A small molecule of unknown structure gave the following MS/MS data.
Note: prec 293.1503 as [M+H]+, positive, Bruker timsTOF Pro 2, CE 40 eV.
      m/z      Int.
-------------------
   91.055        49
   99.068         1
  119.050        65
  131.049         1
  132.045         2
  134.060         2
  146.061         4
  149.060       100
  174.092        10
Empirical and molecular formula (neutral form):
C15H20N2O4
Resolved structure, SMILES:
COC(=O)c1ccccc1CN1CC(C)OC(C(N)=O)C1
